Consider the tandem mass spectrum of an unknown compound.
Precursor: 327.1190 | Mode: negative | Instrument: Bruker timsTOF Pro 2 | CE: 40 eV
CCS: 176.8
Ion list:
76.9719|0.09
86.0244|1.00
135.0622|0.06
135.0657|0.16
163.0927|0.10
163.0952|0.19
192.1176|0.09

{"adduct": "[M-H]-", "formula": "C15H21FN2O3S", "smiles": "C1CN(C(=O)CS(=O)(=O)NC)CCC1Cc1ccccc1F", "name": "2-{4-[(2-fluorophenyl)methyl]piperidin-1-yl}-N-methyl-2-oxoethane-1-sulfonamide"}
